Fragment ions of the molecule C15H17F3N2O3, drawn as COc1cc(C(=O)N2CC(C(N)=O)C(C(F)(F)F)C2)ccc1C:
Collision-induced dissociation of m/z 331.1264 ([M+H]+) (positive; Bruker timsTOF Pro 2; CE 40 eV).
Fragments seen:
ion 77.0388: 7 C6H5+
ion 91.0547: 32 C7H7+
ion 93.0703: 2 C7H9+
ion 106.0414: 4 C7H6O+
ion 121.0654: 37
ion 149.0602: 100 C9H9O2+
Collision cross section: 171.0
